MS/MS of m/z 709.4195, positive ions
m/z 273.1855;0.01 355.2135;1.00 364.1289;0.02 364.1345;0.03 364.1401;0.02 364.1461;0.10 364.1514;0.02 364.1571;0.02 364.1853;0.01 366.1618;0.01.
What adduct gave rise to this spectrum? [2M+H]+. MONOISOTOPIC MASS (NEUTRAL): 354.2056. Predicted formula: C20H26N4O2. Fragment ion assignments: 355.2135 C20H27N4O2+. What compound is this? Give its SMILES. c1n[nH]c(C(C)C)c1C(=O)NC1CCN(C(=O)CCc2ccccc2)C1. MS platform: Bruker timsTOF Pro 2. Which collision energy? 20 eV. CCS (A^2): 261.4.
